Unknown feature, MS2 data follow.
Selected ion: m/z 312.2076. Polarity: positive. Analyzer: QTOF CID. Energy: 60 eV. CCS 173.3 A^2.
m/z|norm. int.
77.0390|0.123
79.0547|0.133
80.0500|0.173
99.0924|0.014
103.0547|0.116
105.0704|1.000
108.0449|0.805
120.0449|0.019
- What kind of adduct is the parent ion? [M+H]+
- Formula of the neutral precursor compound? C19H25N3O
- What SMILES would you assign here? Cc1ccccc1CN1CCCN(C(=O)c2c[nH]cc2C)CC1
